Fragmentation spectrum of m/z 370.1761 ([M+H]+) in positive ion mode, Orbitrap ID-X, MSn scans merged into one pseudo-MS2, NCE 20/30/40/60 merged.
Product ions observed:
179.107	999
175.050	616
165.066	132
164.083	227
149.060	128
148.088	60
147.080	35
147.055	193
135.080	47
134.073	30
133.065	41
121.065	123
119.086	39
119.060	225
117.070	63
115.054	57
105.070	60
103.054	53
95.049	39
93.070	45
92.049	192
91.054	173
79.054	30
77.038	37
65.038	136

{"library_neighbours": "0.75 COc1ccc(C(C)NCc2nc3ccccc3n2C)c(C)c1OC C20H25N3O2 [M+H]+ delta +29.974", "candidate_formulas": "C20H23N3O4 (-0.1 ppm), C18H25F2N3OS (+0.5 ppm), C13H23N9O2S (-1.9 ppm), C23H22F3N (-4.4 ppm), C18H28NO5P (-4.6 ppm); 32 CHNOPSFCl formulas within 5 ppm", "formula": "C20H23N3O4", "precursor_ion": "C20H24N3O4+", "groups": "amide, methoxy, benzene ring, imidazole", "smiles": "O(C)c1cc(C)c(C(C)NC(=O)c2ccc3[nH]c(=O)n(C)c3c2)cc1OC", "name": "N-[1-(4,5-dimethoxy-2-methylphenyl)ethyl]-3-methyl-2-oxo-2,3-dihydro-1H-1,3-benzodiazole-5-carboxamide"}
